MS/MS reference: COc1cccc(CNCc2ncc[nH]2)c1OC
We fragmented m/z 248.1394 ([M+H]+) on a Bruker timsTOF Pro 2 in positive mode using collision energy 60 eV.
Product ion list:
- small (<5%): 107.050 [C7H7O+]
- medium (5-30%): 65.040,77.039 [C6H5+],78.047 [C6H6+],79.055 [C6H7+],105.034 [C7H5O+]
- large (>30%): 91.055 [C7H7+],135.044 [C8H7O2+]
